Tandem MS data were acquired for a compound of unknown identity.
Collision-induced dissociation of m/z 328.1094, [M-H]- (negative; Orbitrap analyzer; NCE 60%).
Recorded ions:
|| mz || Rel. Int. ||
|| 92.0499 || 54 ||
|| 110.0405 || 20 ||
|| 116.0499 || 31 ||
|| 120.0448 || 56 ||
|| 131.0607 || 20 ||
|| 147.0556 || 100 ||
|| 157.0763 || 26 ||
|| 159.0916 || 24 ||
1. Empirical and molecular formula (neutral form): C17H16FN3O3
2. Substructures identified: carboxylic acid; amide; aniline nitrogen; benzene ring; pyridine; piperazine; aryl fluoride
3. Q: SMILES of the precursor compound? O=C(O)c1ncccc1C(=O)N1CCN(c2ccccc2F)CC1
